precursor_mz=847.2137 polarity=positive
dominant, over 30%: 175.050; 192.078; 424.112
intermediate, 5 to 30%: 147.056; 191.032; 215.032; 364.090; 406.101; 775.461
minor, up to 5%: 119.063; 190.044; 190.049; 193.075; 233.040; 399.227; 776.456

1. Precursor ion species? [2M+H]+
2. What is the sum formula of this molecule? C19H16F3N3O5
3. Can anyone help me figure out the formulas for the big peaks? 406.101 C19H15F3N3O4+; 175.050 C9H7N2O2+; 147.056 C8H7N2O+
4. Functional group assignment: carboxylic acid; amide; benzene ring; imidazole; trifluoromethyl
5. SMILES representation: c1cc(C(CC(=O)O)NC(=O)Cn2c(=O)[nH]c3ccccc32)ccc1OC(F)(F)F
6. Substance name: 3-[2-(2-oxo-2,3-dihydro-1H-1,3-benzodiazol-1-yl)acetamido]-3-[4-(trifluoromethoxy)phenyl]propanoic acid
7. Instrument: Bruker timsTOF Pro 2
8. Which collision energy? 20/40/60 eV combined
9. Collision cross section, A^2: 277.6
